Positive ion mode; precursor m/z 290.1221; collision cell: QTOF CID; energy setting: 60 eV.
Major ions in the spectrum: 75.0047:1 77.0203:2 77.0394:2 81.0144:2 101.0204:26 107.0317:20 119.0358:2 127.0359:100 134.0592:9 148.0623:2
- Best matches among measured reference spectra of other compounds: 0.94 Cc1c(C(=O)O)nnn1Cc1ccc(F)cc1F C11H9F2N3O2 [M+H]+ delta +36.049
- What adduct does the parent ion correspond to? [M+H]+
- Uncharged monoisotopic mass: 289.1139
- Possible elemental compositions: C13H20FNO3S (+0.1 ppm), C14H13F2N5 (+3.2 ppm), C13H23NO2S2 (-7.6 ppm); 28 CHNOPSFCl formulas within 10 ppm
- Elemental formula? C14H13F2N5
- Exercise: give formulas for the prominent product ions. 134.0592 C6H6N4+, 127.0359 C7H5F2+
- Characteristic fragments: 77.0394 = phenyl
- Can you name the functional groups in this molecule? benzene ring; imidazole; pyrimidine; aryl fluoride
- Output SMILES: CN(C)c1ncnc2c1ncn2Cc1cc(F)cc(F)c1
